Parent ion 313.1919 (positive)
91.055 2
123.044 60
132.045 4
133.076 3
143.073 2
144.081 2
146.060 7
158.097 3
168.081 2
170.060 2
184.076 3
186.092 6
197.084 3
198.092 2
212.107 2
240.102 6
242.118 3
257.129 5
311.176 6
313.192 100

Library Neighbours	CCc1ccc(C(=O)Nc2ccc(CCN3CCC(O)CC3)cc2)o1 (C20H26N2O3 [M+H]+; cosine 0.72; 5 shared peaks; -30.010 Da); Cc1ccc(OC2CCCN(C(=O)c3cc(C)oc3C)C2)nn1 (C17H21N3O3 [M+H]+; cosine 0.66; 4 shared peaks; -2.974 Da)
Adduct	[M+H]+
Neutral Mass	312.1838
Formula	C19H24N2O2
Fragments	240.102 C15H14NO2+, 146.060 C9H8NO+, 123.044 C7H7O2+
Name	2,4-dimethyl-N-[2-(2-methylpropyl)-2,3-dihydro-1H-isoindol-4-yl]furan-3-carboxamide
Smiles	Cc1coc(C)c1C(=O)Nc1cccc2c1CN(CC(C)C)C2
Instrument	Bruker timsTOF Pro 2
Collision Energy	20/40/60 eV combined
Ccs	181.5
